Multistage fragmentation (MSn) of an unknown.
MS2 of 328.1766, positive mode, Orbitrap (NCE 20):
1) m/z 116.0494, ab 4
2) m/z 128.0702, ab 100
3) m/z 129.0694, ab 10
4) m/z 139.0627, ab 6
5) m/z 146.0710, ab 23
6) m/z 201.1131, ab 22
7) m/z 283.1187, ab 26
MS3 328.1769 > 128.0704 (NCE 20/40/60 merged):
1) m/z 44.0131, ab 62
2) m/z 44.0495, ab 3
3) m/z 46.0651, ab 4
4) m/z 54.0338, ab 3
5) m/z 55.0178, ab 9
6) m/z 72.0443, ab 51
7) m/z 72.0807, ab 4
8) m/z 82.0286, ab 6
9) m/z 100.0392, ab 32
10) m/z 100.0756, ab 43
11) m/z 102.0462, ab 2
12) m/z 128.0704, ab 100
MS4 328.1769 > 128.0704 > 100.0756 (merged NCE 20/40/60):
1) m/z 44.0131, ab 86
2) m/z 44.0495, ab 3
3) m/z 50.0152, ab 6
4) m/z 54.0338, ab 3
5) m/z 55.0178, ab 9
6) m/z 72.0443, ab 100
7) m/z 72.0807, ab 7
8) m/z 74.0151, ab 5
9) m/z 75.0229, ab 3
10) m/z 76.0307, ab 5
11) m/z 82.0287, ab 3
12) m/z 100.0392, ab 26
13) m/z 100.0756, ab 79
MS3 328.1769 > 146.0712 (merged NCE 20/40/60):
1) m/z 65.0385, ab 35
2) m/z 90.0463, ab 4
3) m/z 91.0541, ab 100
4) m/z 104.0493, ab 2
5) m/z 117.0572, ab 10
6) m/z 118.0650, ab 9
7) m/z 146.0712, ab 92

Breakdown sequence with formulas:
C17H22N5O2+ -(C11H12N4)-> C6H10NO2+ -(CO)-> C5H10NO+
C17H22N5O2+ -(C9H14N2O2)-> C8H8N3+
adduct: [M+H]+
formula: C17H21N5O2
smiles: CCNC(=O)CCC(=O)N1CC(n2cc(-c3ccccc3)nn2)C1
